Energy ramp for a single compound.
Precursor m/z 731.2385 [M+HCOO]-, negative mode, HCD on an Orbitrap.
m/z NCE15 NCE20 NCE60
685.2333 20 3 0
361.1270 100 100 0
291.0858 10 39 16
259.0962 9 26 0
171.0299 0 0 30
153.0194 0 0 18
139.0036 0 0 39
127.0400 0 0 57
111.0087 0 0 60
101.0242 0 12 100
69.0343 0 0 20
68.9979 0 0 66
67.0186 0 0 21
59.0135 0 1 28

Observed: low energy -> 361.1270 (C19H21O7-) base peak; high energy -> 101.0242 (C4H5O3-) base peak.
- Annotated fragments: 685.2333 C31H41O17-, 361.1270 C19H21O7-, 291.0858 C15H15O6-, 259.0962 C15H15O4-, 171.0299 C7H7O5-, 153.0194 C7H5O4-, 139.0036 C6H3O4-, 127.0400 C6H7O3-
- Molecular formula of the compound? C31H42O17
- Predicted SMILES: CC=C1C(OC2OC(COC3OC(CO)C(O)C(O)C3O)C(O)C(O)C2O)OC=C(C(=O)OC)C1CC(=O)OCCc1ccc(O)cc1
- Compound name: Excelside b
